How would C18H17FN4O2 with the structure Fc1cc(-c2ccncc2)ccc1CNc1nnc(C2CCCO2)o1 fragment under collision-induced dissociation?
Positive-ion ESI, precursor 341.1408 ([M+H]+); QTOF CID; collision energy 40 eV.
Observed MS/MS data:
187.0799	100	C12H10FN+
186.0723	19	C12H9FN+
229.0804	6
201.0827	6	C12H10FN2+
321.1348	5	C18H17N4O2+
228.0935	5	C13H11FN3+
251.0928	4	C14H11N4O+
Ion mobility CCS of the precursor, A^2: 194.8
